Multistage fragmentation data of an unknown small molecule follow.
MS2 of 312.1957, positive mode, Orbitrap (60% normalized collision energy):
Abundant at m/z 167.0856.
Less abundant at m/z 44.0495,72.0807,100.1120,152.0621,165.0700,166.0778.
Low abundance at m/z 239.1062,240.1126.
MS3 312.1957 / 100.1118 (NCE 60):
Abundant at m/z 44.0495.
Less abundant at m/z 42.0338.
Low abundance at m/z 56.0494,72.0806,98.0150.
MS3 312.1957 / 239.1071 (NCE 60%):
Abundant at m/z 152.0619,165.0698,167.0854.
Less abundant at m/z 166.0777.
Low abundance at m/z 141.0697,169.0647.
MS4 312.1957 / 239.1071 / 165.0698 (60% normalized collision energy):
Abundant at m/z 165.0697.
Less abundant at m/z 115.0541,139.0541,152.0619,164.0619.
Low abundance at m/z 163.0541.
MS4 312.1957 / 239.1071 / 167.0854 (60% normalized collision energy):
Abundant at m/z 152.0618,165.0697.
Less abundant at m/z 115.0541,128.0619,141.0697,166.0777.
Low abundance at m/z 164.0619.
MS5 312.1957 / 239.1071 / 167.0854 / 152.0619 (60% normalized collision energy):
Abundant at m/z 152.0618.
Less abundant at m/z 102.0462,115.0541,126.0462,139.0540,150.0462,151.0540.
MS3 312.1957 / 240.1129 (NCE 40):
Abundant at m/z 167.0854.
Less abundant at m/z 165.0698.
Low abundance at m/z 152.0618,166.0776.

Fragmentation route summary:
C20H26NO2+, minus C14H12O2 gives C6H14N+
C20H26NO2+, minus C4H11N gives C16H15O2+, minus C3H6O2 gives C13H9+
C20H26NO2+, minus C4H11N gives C16H15O2+, minus C3H4O2 gives C13H11+, minus CH3 gives C12H8+
C20H26NO2+, minus C4H10N gives C16H16O2+
- PRECURSOR_TYPE: [M+H]+
- Best-fit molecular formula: C20H25NO2
- Based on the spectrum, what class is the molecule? Diphenylmethanes
- Please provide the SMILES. CCN(CC)CCOC(=O)C(c1ccccc1)c1ccccc1
- What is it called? adiphenine
